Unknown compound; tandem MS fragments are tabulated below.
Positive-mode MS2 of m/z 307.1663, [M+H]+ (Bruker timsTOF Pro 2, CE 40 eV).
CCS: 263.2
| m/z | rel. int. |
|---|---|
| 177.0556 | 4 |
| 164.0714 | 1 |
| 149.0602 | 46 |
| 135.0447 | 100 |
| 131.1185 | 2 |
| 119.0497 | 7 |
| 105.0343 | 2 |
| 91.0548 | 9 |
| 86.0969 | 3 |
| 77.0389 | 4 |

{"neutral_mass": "306.1580", "precursor_ion": "C16H23N2O4+", "fragments": "177.0556 C10H9O3+; 149.0602 C9H9O2+; 135.0447 C8H7O2+; 119.0497 C8H7O+; 91.0548 C7H7+", "diagnostic_ions": "91.0548 = benzyl/tropylium; 77.0389 = phenyl", "formula": "C16H22N2O4", "rdbe": "7", "groups": "amide, benzene ring", "smiles": "CCN(C)C(=O)C(C)NC(=O)CCc1cccc2c1OCO2"}
